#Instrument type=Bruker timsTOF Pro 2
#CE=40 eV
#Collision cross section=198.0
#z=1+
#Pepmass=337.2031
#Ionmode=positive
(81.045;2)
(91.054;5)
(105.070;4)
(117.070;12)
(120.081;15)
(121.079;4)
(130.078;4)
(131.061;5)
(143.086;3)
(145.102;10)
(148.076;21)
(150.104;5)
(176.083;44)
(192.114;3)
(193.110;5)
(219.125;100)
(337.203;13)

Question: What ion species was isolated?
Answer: [M+H]+
Question: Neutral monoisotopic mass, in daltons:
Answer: 336.1950
Question: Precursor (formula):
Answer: C20H25N4O+
Question: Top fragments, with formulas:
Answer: 219.125 C11H15N4O+; 176.083 C9H10N3O+; 145.102 C11H13+; 117.070 C9H9+; 91.054 C7H7+
Question: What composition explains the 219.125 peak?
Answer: C11H15N4O+
Question: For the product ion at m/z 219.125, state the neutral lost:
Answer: C9H10
Question: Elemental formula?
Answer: C20H24N4O
Question: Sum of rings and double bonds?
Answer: 11
Question: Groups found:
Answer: amide; aniline nitrogen; benzene ring; pyrrolidine
Question: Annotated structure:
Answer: CC1(c2ccccc2)CC(NC(=O)c2ccc(N3CCCC3)nn2)C1
Question: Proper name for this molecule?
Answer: N-(3-methyl-3-phenylcyclobutyl)-6-(pyrrolidin-1-yl)pyridazine-3-carboxamide
